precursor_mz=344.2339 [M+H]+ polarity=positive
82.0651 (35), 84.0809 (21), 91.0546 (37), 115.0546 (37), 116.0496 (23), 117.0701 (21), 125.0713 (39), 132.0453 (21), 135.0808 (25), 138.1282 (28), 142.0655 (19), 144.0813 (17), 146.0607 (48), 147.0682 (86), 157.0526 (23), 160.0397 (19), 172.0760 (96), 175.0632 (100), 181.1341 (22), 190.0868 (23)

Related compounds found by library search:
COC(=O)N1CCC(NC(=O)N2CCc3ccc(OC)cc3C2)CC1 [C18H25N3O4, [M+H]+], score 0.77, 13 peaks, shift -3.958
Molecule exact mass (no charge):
343.2260
Elemental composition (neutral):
C20H29N3O2
Note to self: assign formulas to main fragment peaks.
175.0632 C10H9NO2+; 172.0760 C11H10NO+; 147.0682 C9H9NO+; 146.0607 C9H8NO+; 125.0713 C6H9N2O+
Informative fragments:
91.0546 = benzyl/tropylium
Total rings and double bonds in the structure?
8
Suggested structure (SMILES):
C=C(C)CN1CCC(NC(=O)N2CCc3ccc(OC)cc3C2)CC1
Which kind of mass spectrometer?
Bruker timsTOF Pro 2
CE:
60 eV
Collision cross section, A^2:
189.2
